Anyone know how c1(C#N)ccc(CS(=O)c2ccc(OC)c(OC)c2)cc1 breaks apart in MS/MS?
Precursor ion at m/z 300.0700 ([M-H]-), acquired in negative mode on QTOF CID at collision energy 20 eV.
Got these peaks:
high: [162.002	237.079	300.069]
mid: [134.007	222.055	252.013	252.102]
low: [266.029]
CCS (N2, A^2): 172.9
